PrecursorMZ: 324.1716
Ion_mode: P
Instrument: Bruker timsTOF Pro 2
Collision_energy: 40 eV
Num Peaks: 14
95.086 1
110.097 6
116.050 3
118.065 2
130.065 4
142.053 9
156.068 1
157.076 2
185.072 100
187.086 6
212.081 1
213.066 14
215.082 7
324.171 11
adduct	[M+H]+
formula	C19H21N3O2
groups	amide, benzene ring, pyrrolidine
smiles	Cc1cc(=O)c(C(=O)N2CC3CCCC3C2)nn1-c1ccccc1
